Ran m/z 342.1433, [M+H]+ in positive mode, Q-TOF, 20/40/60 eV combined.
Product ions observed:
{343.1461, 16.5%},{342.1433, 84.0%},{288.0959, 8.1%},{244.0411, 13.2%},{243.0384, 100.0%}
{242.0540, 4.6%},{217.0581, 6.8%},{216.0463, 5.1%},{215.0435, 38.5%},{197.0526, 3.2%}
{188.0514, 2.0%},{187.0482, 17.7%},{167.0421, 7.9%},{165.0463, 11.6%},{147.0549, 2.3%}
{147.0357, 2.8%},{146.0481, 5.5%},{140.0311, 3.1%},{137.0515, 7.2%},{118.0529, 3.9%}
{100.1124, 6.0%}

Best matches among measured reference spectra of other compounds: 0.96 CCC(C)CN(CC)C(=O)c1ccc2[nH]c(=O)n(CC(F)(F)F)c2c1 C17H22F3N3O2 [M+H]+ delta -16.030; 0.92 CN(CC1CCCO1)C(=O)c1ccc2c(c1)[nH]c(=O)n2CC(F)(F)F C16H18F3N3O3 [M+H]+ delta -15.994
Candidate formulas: C18H22ClF2NO (+0.7 ppm), C8H20ClF4N7O (+1.8 ppm), C16H18F3N3O2 (+2.7 ppm), C11H19N9O2S (-6.5 ppm), C13H22F3N3O2S (-7.2 ppm); 57 CHNOPSFCl formulas within 10 ppm
What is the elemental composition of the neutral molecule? C16H18F3N3O2
SMILES: CCN(CC1CC1)C(=O)c1ccc2[nH]c(=O)n(CC(F)(F)F)c2c1
